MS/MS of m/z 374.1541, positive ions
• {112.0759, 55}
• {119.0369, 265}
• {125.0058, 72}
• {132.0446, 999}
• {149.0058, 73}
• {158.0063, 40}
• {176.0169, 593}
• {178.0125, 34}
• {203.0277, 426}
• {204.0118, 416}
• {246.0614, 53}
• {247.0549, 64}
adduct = [M+H]+
candidate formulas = C19H23N3O3S (+2.2 ppm), C10H28N7O2PS2 (-4.1 ppm), C15H23N3O8 (-4.5 ppm); 87 CHNOPSFCl formulas within 10 ppm
formula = C19H23N3O3S
fragments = 204.0118 C10H6NO2S+, 203.0277 C10H7N2OS+, 176.0169 C9H6NOS+
smiles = CC(C)Oc1ccc(-c2nc(C(=O)N3CCNC(=O)C3(C)C)cs2)cc1
instrument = Bruker timsTOF Pro 2
collision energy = 60 eV
ccs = 199.5
